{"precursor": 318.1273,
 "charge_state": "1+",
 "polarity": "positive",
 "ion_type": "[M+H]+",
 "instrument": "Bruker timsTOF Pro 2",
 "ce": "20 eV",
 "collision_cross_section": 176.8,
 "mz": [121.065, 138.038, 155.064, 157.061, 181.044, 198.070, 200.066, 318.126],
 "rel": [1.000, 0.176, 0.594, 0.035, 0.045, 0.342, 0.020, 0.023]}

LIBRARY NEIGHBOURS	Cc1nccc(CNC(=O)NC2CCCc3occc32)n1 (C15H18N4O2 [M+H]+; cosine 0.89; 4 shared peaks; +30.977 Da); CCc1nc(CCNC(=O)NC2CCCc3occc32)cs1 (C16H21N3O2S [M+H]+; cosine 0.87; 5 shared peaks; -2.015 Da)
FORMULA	C16H19N3O2S
SMILES	O=C(NCc1csc(C2CC2)n1)NC1CCCc2occc21
